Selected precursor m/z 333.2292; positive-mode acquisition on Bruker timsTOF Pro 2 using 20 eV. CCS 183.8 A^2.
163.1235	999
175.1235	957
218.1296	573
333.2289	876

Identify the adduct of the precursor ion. [M+H]+. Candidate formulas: C18H28N4O2 (+2.1 ppm), C17H32O6 (+6.1 ppm), C11H25FN10O (+6.7 ppm), C16H27F3N4 (+9.5 ppm); 14 CHNOPSFCl formulas within 10 ppm. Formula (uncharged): C18H28N4O2. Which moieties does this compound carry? alcohol; urea; pyridine; pyrrolidine. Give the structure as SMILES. Cc1ccc(CNC(=O)NCC2CCC(O)C2)c(N2CCCC2)n1. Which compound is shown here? 3-[(3-hydroxycyclopentyl)methyl]-1-{[6-methyl-2-(pyrrolidin-1-yl)pyridin-3-yl]methyl}urea.
